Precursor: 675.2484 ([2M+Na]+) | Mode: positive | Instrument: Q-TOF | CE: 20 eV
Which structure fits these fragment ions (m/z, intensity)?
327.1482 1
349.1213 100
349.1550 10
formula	C15H22N2O4S
